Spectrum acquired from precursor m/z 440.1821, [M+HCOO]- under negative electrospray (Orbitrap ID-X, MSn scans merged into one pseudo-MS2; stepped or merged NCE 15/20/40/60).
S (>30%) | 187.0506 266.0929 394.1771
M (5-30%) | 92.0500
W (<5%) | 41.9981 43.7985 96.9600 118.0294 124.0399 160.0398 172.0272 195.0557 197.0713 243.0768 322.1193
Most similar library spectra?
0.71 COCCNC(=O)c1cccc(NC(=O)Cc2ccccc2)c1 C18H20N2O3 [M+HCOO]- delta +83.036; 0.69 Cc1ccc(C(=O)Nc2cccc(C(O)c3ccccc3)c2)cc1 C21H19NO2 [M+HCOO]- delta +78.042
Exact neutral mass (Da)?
395.1845
Possible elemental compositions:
C18H29F3NO3P (+0.5 ppm), C17H26ClN7O2 (+0.6 ppm), C22H25N3O4 (-1.5 ppm), C16H30ClN3O6 (+4.0 ppm); 41 CHNOPSFCl formulas within 5 ppm
Formula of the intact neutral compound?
C22H25N3O4
Assign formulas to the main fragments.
394.1771 C22H24N3O4-, 266.0929 C15H12N3O2-, 187.0506 C10H7N2O2-, 92.0500 C6H6N-, 41.9981 CNO-
Can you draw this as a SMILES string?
CCOC1CC(NC(=O)c2cccc(NC(=O)c3cccnc3)c2)C12CCCO2
